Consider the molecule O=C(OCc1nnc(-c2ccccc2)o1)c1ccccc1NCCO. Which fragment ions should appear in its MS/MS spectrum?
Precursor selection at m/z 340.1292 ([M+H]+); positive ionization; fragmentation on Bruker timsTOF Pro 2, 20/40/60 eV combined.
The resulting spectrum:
strong (>30%): 105.0339 118.0656 164.0711
medium (5-30%): 77.0392 91.0547 103.0549 117.0578 132.0448 146.0607 159.0561 177.0666 194.0818 322.1188 340.1297
weak (<5%): 130.0657 150.0559
Ion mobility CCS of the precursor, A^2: 178.0
